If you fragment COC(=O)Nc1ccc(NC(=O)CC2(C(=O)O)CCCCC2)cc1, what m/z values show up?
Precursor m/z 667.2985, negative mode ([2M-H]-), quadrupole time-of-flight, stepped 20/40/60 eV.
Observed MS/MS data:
m/e          intensity    Ion
333.1468     100          C17H21N2O5-
301.1194     23           C16H17N2O4-
167.0712     13           C9H11O3-
165.0668     10           C8H9N2O2-
315.1345     8            C17H19N2O4-
289.1551     4            C16H21N2O3-
133.0405     3            C7H5N2O-
